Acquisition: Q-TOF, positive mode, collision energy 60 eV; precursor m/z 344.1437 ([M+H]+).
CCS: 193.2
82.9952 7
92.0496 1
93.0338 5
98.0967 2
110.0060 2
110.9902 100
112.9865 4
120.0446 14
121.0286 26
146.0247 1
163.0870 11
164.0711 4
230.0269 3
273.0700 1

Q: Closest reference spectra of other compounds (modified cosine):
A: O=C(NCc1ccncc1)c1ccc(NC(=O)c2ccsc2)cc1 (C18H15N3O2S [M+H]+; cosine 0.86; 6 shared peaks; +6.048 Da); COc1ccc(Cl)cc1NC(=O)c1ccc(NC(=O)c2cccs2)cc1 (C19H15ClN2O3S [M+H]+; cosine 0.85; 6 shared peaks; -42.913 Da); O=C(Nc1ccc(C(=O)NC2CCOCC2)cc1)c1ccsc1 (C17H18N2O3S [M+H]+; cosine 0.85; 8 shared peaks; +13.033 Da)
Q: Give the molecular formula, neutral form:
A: C18H21N3O2S
Q: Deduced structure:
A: O=C(NCCN1CCCC1)c1ccc(NC(=O)c2ccsc2)cc1
